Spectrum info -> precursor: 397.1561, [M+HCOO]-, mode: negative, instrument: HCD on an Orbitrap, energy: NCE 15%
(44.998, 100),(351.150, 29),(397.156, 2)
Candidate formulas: C14H18F2N8O (+2.1 ppm), C16H24N4O3S (+2.8 ppm), C14H26F5O2P (-3.3 ppm), C15H26ClF5O (-3.8 ppm), C19H20F4N2 (+4.6 ppm); 29 CHNOPSFCl formulas within 5 ppm
Q: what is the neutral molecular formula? C16H24N4O3S
Structure, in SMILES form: Cc1ccc(S(=O)(=O)N2CCC(N3CCNCC3)C2)cc1C(N)=O
